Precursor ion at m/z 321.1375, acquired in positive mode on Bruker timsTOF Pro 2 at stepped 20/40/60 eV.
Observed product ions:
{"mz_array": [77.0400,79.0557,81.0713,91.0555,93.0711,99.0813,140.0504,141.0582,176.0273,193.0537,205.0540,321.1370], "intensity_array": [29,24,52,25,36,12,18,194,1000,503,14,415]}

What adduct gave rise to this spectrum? [M+H]+. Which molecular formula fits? C17H21ClN2O2. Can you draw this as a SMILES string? OCCC1(NCc2cc(Cl)cc3cccnc23)CCOCC1.
